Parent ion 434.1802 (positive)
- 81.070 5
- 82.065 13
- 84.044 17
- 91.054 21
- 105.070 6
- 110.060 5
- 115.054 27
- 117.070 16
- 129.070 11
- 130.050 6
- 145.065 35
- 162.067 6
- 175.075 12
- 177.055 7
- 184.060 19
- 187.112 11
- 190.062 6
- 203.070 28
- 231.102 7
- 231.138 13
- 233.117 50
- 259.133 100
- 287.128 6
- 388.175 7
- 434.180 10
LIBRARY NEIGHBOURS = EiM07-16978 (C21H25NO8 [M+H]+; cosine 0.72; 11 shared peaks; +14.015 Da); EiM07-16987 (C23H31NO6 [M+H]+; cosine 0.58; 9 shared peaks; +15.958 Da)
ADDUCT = [M+H]+
FORMULA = C22H27NO8
PRECURSOR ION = C22H28NO8+
CLASS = Organic acids and derivatives / Carboxylic acids and derivatives
NAME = EiM07-16994
SMILES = CCCCc1cc(=O)oc2c(C)c(OC(C)C(=O)NC(CCC(=O)O)C(=O)O)ccc12
INSTRUMENT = Orbitrap ID-X, MSn scans merged into one pseudo-MS2
COLLISION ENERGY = stepped or merged NCE 20/30/40/60
